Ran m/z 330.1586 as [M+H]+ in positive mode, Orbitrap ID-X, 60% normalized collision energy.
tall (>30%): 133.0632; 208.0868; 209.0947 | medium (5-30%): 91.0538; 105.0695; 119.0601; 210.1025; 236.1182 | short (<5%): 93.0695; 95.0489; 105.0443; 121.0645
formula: C21H19N3O
smiles: c1ccc(Nc2nc3ccccc3n2CCOc2ccccc2)cc1
